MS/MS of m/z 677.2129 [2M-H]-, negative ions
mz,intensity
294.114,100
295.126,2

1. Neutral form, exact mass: 339.1107
2. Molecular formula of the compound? C19H17NO5
3. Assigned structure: C(=O)(O)C1CN(C(=O)c2ccc3c(c2)OCCO3)Cc2ccccc21
4. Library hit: 2-(2,3-dihydro-1,4-benzodioxine-6-carbonyl)-1,2,3,4-tetrahydroisoquinoline-4-carboxylic acid
5. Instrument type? Bruker timsTOF Pro 2
6. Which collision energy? 40 eV
7. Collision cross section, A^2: 245.5
